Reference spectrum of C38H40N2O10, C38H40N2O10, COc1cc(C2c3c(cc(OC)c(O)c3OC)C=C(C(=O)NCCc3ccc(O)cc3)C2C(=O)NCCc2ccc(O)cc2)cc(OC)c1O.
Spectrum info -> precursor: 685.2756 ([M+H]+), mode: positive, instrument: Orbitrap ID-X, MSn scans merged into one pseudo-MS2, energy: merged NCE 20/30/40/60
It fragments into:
TALL (over 30%) at m/z 231.065, 263.070, 351.086, 383.113.
MEDIUM (5 to 30%) at m/z 121.065, 160.052, 262.062, 548.191.
